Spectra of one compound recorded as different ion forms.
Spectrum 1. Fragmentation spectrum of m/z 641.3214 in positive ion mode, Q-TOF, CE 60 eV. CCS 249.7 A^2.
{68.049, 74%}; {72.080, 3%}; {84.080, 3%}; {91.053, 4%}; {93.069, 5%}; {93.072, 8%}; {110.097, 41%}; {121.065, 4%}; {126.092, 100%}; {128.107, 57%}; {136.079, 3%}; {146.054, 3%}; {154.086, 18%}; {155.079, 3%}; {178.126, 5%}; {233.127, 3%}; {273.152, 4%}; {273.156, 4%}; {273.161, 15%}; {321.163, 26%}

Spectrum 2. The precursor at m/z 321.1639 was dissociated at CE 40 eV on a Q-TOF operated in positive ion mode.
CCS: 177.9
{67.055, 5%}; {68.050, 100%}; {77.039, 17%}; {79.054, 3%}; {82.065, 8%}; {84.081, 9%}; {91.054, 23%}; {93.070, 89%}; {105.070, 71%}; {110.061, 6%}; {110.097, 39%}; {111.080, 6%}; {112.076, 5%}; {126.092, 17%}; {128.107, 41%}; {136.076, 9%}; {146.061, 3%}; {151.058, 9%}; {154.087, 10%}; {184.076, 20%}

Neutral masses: 320.1571 from 641.3214 as [2M+H]+, 320.1566 from 321.1639 as [M+H]+.
1. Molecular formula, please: C17H24N2O2S
2. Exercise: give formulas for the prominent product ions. from the [2M+H]+ precursor, 321.163 C17H25N2O2S+; 128.107 C7H14NO+; 126.092 C7H12NO+; 110.097 C7H12N+; 68.049 C4H6N+
3. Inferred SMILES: CSCc1cccc(CNC(=O)N2C3CCC2CC(O)C3)c1
